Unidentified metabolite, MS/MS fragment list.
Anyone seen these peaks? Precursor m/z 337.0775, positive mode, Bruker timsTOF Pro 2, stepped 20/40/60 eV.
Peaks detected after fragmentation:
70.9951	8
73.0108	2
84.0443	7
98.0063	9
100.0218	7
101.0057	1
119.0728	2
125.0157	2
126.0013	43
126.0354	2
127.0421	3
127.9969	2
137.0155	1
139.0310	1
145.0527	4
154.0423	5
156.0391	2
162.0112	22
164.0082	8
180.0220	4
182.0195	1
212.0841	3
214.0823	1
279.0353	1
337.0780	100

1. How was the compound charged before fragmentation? [M+H]+
2. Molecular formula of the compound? C16H17ClN2O2S
3. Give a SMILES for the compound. Cc1ncsc1C(=O)N1CC(c2cccc(Cl)c2)OCC1C
